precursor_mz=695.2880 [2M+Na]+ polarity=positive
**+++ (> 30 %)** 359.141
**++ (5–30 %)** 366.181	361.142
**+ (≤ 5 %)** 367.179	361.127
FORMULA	C17H24N2O3S
PRECURSOR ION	C34H48N4NaO6S2+
INSTRUMENT	Bruker timsTOF Pro 2
COLLISION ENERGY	40 eV
CCS	257.1
